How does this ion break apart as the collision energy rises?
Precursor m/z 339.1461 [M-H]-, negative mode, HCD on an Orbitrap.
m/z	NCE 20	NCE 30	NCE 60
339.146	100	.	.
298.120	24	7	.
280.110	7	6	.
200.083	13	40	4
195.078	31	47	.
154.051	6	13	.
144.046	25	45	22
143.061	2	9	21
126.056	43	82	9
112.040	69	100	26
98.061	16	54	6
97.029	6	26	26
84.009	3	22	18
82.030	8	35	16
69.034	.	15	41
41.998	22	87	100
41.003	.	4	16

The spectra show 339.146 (C18H19N4O3-) as the strongest signal at low energy, with 41.998 (CNO-) taking its place at high energy.
- Predicted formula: C18H20N4O3
- Structure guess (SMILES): n1cccn1-c1ccc(C(O)CNC(=O)Cc2c(C)noc2C)cc1
